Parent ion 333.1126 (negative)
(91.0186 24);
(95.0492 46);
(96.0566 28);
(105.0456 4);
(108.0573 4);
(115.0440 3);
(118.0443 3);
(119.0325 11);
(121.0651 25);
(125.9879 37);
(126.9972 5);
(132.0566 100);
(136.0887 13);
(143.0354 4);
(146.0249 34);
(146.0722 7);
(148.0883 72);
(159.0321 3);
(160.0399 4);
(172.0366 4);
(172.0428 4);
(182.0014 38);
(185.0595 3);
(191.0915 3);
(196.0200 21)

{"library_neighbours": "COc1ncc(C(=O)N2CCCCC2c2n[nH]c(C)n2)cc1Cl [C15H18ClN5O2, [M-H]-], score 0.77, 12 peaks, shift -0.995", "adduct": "[M-H]-", "formula": "C16H19ClN4O2", "fragments": "182.0014 C8H5ClNO2-, 148.0883 C8H10N3-, 146.0249 C8H4NO2-, 136.0887 C7H10N3-, 132.0566 C7H6N3-, 96.0566 C4H6N3-, 95.0492 C6H7O-, 91.0186 C6H3O-", "name": "1-(4-chloro-3-methoxybenzoyl)-2-(5-methyl-1H-1,2,4-triazol-3-yl)piperidine", "smiles": "COc1cc(C(=O)N2CCCCC2c2n[nH]c(C)n2)ccc1Cl", "instrument": "Bruker timsTOF Pro 2", "collision_energy": "60 eV", "ccs": "178.4"}
